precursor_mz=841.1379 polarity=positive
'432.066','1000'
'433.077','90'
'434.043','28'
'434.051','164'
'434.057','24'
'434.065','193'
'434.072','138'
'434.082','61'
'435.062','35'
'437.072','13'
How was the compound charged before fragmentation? [2M+Na]+. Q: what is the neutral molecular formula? C19H20ClNO5S. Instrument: Bruker timsTOF Pro 2. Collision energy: 40 eV. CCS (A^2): 272.1.
